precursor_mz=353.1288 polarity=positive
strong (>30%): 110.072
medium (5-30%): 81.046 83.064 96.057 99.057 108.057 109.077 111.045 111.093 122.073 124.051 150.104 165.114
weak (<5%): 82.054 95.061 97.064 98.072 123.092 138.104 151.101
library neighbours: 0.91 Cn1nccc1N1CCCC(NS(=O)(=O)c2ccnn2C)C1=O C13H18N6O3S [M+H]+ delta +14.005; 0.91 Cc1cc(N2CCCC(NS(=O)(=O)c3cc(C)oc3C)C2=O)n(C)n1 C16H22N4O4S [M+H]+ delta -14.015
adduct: [M+H]+
formula: C15H20N4O4S
precursor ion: C15H21N4O4S+
smiles: Cc1cc(S(=O)(=O)NC2CCCN(c3ccnn3C)C2=O)c(C)o1
name: 2,5-dimethyl-N-[1-(1-methyl-1H-pyrazol-5-yl)-2-oxopiperidin-3-yl]furan-3-sulfonamide
instrument: Bruker timsTOF Pro 2
collision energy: 60 eV
ccs: 182.7
